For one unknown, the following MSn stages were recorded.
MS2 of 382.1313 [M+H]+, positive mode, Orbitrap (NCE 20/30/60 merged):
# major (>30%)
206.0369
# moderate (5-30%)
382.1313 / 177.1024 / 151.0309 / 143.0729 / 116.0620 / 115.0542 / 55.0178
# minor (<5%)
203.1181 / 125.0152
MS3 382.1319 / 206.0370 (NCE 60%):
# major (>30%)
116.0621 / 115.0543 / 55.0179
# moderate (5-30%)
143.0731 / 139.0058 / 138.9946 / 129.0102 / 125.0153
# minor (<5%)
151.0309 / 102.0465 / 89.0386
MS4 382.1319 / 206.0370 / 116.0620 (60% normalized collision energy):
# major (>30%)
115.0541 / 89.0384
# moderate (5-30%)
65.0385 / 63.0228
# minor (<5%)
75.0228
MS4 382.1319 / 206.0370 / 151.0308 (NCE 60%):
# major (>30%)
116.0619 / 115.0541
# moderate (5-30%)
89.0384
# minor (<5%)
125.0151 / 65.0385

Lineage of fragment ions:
C21H21ClN3O2+, minus C10H12N2O gives C11H9ClNO+, minus C2HClNO gives C9H8+
C21H21ClN3O2+, minus C10H12N2O gives C11H9ClNO+, minus C2HNO gives C9H8Cl+
1. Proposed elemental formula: C21H20ClN3O2
2. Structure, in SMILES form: c1(C(C)Nc2ccc3c(c2)CCCC(=O)N3)ncc(-c2ccc(Cl)cc2)o1
